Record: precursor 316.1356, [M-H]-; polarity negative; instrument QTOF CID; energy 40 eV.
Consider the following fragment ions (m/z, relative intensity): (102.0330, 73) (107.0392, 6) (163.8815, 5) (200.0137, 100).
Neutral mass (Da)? 317.1427
Which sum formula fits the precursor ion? C18H19FNO3-
Peak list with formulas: 102.0330 C7H4N-
Give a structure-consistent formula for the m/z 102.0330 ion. C7H4N-
For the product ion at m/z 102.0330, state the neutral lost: C11H15FO3
Q: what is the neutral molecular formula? C18H20FNO3
How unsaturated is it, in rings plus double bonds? 9
functional_groups: amide; alcohol; benzene ring; aryl fluoride
Structure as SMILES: O=C(NC(c1ccccc1)c1ccc(F)cc1)C(O)CCCO
